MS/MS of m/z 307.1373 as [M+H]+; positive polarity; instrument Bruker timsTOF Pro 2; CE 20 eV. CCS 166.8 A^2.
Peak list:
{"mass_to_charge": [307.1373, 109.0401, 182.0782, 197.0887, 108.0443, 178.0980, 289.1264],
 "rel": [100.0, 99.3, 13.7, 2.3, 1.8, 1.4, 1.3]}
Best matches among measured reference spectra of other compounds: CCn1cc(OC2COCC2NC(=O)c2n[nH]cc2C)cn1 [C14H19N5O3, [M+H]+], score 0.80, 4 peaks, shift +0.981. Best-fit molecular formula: C15H16F2N4O. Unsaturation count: 9. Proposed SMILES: C(=O)(NC1CCN(c2c(F)cccc2F)C1)c1cnn(C)c1.
